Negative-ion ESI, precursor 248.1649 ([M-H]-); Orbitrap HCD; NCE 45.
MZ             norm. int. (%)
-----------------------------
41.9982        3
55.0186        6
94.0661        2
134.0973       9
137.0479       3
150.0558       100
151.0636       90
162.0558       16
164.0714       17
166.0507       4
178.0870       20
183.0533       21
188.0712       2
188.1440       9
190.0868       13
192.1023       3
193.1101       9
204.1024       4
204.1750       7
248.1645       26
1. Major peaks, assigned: 193.1101 C11H15NO2-, 190.0868 C11H12NO2-, 188.1440 C13H18N-, 178.0870 C10H12NO2-, 164.0714 C9H10NO2-, 162.0558 C9H8NO2-, 151.0636 C8H9NO2-, 150.0558 C8H8NO2-
2. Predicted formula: C15H23NO2
3. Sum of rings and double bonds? 5
4. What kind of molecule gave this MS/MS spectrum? Methylpyridines
5. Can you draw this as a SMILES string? CCCCc1c(CC=C(C)C)[nH]c(O)c(C)c1=O
